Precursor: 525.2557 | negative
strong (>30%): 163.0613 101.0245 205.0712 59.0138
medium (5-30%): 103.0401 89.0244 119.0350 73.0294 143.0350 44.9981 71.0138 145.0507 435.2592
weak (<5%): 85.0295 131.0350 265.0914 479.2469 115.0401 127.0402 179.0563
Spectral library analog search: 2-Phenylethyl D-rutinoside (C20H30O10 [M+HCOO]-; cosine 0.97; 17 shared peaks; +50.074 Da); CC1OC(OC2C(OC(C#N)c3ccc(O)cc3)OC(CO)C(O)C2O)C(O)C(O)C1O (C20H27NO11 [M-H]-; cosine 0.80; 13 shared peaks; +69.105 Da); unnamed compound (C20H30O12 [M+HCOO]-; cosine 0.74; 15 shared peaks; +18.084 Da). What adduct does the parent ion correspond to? [M+HCOO]-. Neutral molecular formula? C22H40O11. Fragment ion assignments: 205.0712 C8H13O6-, 163.0613 C6H11O5-, 101.0245 C4H5O3-. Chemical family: Fatty acyl glycosides. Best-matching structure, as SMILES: CC(=CCCC(C)(C)O)CCOC1OC(COC2OC(C)C(O)C(O)C2O)C(O)C(O)C1O. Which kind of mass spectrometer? Orbitrap ID-X. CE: NCE 30.
